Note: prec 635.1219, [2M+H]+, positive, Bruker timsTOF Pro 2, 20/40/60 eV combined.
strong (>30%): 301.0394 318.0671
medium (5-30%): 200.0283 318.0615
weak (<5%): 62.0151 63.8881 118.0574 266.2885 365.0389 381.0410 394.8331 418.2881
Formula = C15H12ClN3O3
Name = N1-(3-carbamoyl-4-chlorophenyl)benzene-1,3-dicarboxamide
Smiles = NC(=O)c1cccc(C(=O)Nc2ccc(Cl)c(C(N)=O)c2)c1
